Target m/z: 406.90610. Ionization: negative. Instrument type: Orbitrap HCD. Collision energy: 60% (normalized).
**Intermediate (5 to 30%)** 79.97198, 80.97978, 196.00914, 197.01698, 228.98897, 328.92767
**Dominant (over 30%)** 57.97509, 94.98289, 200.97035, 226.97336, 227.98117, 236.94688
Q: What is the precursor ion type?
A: [M-H]-
Q: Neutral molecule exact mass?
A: 407.9134
Q: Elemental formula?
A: C12H9ClN2O4S4
Q: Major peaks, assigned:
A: 328.92767 C11H6ClN2O2S3-, 80.97978 C4HS-, 79.97198 C4S-
Q: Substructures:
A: sulfone; aniline nitrogen; sulfonamide; benzene ring; thiophene; thiazole; aryl chloride
Q: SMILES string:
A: CS(=O)(=O)c1nc2ccc(NS(=O)(=O)c3ccc(Cl)s3)cc2s1
Q: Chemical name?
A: 5-CHLORO-N-(2-METHANESULFONYL-1,3-BENZOTHIAZOL-6-YL)THIOPHENE-2-SULFONAMIDE
